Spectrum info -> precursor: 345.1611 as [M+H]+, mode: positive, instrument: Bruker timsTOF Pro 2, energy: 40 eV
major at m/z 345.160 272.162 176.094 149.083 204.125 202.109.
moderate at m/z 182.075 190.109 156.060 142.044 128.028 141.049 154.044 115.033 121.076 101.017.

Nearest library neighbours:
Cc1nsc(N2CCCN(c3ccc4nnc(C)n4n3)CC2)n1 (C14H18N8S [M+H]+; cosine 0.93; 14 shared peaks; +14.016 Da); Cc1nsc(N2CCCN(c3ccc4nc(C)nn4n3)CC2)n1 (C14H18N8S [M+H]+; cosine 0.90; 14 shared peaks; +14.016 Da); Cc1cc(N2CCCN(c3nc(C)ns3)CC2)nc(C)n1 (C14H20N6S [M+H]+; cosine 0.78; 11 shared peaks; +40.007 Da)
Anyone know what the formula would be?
C15H20N8S
Name:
1-{3-ethyl-[1,2,4]triazolo[4,3-b]pyridazin-6-yl}-4-(3-methyl-1,2,4-thiadiazol-5-yl)-1,4-diazepane
Predicted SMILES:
CCc1nnc2ccc(N3CCCN(c4nc(C)ns4)CC3)nn12
